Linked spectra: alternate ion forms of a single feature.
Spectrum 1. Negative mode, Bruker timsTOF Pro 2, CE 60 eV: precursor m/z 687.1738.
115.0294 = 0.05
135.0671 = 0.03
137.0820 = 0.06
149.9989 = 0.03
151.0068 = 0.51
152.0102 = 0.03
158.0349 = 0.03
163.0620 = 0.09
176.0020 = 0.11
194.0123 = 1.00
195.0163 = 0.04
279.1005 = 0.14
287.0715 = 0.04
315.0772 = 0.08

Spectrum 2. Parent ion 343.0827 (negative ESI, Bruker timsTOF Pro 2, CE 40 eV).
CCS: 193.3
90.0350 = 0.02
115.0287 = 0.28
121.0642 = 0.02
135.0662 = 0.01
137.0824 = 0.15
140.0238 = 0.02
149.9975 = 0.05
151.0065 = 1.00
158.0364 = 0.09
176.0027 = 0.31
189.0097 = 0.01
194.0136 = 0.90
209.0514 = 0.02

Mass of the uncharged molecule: 344.0905 from 687.1738 as [2M-H]-; 344.0900 from 343.0827 as [M-H]-.
FORMULA: C14H13ClN8O
FRAGMENTS: from the [2M-H]- precursor, 163.0620 C7H7N4O-, 158.0349 C8H4N3O-, 137.0820 C6H9N4-, 135.0671 C6H7N4-
SMILES: C1(c2n[nH]c(CNC(=O)c3ccc(-n4cnnn4)cc3Cl)n2)CC1
NAME: 2-chloro-N-[(3-cyclopropyl-1H-1,2,4-triazol-5-yl)methyl]-4-(1H-1,2,3,4-tetrazol-1-yl)benzamide
